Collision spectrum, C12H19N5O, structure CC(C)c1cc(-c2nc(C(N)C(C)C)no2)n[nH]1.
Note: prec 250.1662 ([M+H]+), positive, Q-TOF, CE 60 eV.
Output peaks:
INTENSE (over 30%) | 137.072
MODERATE (5 to 30%) | 67.040 / 80.051 / 82.052 / 84.056 / 94.052 / 118.039 / 135.068
FAINT (up to 5%) | 91.053 / 95.061 / 122.046
CCS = 161.1
